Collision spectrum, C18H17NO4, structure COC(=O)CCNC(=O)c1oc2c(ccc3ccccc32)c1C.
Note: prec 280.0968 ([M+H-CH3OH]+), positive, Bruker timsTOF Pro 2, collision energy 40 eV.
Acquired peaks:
{"peaks": [[152.062, 69], [153.070, 495], [165.069, 41], [181.066, 25], [209.060, 1000]]}
CCS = 163.3
